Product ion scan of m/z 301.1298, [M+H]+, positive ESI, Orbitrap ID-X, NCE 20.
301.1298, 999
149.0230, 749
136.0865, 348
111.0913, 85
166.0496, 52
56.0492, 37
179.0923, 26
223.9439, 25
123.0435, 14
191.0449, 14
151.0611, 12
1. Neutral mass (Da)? 300.1222
2. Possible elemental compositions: C7H18ClFN8O2 (0.0 ppm), C15H16N4O3 (+0.9 ppm), C12H17FN4O4 (-2.9 ppm); 17 CHNOPSFCl formulas within 5 ppm
3. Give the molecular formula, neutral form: C15H16N4O3
4. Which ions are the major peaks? 166.0496 C8H8NO3+, 149.0230 C8H5O3+, 136.0865 C7H10N3+, 111.0913 C6H11N2+
5. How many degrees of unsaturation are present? 10
6. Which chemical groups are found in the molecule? amide, benzene ring, pyrazole
7. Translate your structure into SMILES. c1cc2c(cc1C(=O)NN=Cc1cn(CC)nc1C)OCO2
